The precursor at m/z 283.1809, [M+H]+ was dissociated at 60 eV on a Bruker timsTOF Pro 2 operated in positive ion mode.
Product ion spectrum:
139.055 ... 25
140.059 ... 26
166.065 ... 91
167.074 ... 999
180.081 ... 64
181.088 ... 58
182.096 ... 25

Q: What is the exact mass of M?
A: 282.1732
Q: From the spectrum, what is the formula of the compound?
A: C18H22N2O
Q: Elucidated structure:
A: Cc1ccc(C(NCC2(O)CCC2)c2ccccn2)cc1
